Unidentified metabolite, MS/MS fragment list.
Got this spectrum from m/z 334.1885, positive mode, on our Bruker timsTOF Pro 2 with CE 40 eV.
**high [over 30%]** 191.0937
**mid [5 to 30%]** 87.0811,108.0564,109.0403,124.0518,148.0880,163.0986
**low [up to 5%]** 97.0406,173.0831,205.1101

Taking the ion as [M+H]+, the neutral mass is 334.1885 - 1.0073 = 333.1812 Da.
Mass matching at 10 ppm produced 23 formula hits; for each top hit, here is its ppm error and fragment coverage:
C13H24FN5O4 0.0 ppm, 100%
C14H28N3O4P -1.6 ppm, 100%
C16H23N5O3 +3.4 ppm, 100%
C10H24N9O2P +6.5 ppm, 100%
Fragment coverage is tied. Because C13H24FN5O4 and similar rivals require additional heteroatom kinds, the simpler C16H23N5O3 is chosen (+3.4 ppm; RDBE 8).
Reading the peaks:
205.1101 C10H13N4O+, loss of C6H11NO2
191.0937 C9H11N4O+, loss of C7H13NO2
163.0986 C8H11N4+, loss of C8H13NO3
109.0403 C5H5N2O+, loss of C11H19N3O2
108.0564 C5H6N3+, loss of C11H18N2O3
87.0811 C5H11O+, loss of C11H13N5O2
What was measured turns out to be COC(C(=O)N1CC(C)(c2nnc(-c3cn(C)cn3)o2)C1)C(C)C, i.e. C16H23N5O3.
